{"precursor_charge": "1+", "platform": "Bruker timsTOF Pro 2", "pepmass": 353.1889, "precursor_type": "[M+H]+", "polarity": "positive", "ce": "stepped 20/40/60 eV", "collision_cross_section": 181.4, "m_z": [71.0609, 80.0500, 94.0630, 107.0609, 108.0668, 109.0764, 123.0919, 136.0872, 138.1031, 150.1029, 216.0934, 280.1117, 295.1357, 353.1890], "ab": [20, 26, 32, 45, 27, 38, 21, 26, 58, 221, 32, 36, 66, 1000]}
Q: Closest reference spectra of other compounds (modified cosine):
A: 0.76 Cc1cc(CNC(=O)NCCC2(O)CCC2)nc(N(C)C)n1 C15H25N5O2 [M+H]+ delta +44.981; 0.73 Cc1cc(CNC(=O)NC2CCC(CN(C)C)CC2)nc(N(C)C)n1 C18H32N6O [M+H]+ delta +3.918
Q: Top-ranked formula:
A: C19H21FN6
Q: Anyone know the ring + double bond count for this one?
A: 12
Q: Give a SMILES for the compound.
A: Cc1cc(CNc2ncc(C)c(-c3ccccc3F)n2)nc(N(C)C)n1
Q: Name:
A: N-{[2-(dimethylamino)-6-methylpyrimidin-4-yl]methyl}-4-(2-fluorophenyl)-5-methylpyrimidin-2-amine
